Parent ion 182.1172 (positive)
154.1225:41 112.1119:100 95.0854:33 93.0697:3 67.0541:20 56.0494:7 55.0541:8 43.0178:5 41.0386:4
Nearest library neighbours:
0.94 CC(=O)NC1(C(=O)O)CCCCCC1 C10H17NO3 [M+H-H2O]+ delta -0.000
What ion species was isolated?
[M+H-H2O]+
So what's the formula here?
C10H17NO3
Class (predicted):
Carboxylic acids and derivatives
Anyone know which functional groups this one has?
carboxylic acid; amide
Resolved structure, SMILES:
CC(=O)NC1(C(=O)O)CCC(C)CC1
Which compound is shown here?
1-acetamido-4-methylcyclohexane-1-carboxylic acid
Which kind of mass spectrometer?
Orbitrap ID-X, MSn scans merged into one pseudo-MS2
Collision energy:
NCE 15/20/40/60 merged
